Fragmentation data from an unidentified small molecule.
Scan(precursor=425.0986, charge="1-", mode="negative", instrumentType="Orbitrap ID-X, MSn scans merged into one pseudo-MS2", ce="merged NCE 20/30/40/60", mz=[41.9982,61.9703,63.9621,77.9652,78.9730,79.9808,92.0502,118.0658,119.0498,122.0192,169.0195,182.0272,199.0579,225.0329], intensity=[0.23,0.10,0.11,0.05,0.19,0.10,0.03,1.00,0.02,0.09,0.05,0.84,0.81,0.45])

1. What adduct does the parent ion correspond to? [M-H]-
2. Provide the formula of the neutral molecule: C22H22N2O3S2
3. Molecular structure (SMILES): NS(=O)(=O)c1ccc(CCNC(=O)C(Sc2ccccc2)c2ccccc2)cc1
